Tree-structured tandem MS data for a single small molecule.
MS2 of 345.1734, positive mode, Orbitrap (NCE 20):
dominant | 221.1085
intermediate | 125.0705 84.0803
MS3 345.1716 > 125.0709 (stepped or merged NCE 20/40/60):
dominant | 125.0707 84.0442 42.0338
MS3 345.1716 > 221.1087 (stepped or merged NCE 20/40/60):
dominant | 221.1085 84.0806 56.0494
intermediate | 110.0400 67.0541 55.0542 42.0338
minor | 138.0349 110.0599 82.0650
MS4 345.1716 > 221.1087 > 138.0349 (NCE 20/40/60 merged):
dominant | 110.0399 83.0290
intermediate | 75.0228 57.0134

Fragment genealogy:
C18H22FN4O2+ -(C12H13FN2O)-> C6H9N2O+
C18H22FN4O2+ -(C6H8N2O)-> C12H14FN2O+ -(C5H9N)-> C7H5FNO+
Which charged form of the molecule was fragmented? [M+H]+. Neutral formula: C18H21FN4O2. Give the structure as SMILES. Cc1cc(OC2CCCN(C(=O)Nc3ccc(F)cc3)C2)nc(C)n1.
